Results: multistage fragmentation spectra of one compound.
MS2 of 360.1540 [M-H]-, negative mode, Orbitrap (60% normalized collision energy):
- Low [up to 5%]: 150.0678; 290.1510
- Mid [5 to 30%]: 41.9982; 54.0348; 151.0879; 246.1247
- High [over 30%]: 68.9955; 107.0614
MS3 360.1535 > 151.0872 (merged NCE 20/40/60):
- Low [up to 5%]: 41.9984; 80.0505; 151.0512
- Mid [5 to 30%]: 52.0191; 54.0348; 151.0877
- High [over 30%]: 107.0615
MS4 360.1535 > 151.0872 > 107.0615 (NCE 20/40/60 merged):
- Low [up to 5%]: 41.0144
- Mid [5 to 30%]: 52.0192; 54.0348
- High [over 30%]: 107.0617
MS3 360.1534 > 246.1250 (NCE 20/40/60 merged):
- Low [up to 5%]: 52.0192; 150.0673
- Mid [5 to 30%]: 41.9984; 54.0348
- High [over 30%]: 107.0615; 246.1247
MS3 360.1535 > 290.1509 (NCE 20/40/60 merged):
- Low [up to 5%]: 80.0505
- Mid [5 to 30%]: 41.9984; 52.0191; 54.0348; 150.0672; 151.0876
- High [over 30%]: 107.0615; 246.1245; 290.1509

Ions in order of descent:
C16H21F3N3O3- -(C8H10F3NO2)-> C8H11N2O- -(C2H4O)-> C6H7N2-
C16H21F3N3O3- -(C3H5F3O)-> C13H16N3O2-
C16H21F3N3O3- -(CHF3)-> C15H20N3O3-
formula	C16H22F3N3O3
smiles	FC(F)(F)C1(O)CCC(NC(=O)c2n[nH]c3c2CC(C)OC3C)CC1
